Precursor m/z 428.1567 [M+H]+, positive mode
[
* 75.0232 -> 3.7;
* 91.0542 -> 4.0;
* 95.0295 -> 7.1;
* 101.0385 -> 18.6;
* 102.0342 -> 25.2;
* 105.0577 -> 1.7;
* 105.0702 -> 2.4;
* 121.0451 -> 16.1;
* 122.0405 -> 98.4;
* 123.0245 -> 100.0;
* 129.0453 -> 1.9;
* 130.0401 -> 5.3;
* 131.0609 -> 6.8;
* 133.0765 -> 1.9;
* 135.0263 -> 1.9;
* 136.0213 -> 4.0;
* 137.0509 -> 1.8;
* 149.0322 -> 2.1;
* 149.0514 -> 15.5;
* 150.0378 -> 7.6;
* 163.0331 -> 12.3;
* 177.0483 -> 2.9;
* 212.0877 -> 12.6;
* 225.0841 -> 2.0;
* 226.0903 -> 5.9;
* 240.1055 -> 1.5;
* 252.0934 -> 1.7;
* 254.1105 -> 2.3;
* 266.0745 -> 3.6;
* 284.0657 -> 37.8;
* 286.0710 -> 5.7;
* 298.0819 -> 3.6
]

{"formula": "C21H22FN5O2S", "rdbe": "13", "groups": "amide, imide, urea, thioether, benzene ring, aryl fluoride", "smiles": "Cc1ccc(-n2c(SCC(=O)NC(=O)NC(C)C)nnc2-c2ccccc2F)cc1", "instrument": "Bruker timsTOF Pro 2", "collision_energy": "60 eV", "ccs": "206.0"}
